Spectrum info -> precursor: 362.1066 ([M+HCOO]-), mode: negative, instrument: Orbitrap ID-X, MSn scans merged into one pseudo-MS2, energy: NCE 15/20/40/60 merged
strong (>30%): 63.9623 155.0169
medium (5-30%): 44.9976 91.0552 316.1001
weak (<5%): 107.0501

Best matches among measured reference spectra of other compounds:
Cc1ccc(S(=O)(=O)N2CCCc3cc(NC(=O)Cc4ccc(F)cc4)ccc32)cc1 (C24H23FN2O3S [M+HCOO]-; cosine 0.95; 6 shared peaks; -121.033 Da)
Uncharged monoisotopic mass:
317.1086
Formulas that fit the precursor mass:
C17H19NO3S (-0.5 ppm), C15H13F2N5O (-1.3 ppm), C10H13F6N5 (+2.8 ppm); 25 CHNOPSFCl formulas within 5 ppm
Formula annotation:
C17H19NO3S
Assign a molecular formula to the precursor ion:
C18H20NO5S-
Peak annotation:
316.1001 C17H18NO3S-, 155.0169 C7H7O2S-, 63.9623 O2S-
Can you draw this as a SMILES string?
Cc1ccc(S(=O)(=O)CCCC(=O)Nc2ccccc2)cc1
Structure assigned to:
N-phenyl-4-tosylbutanamide
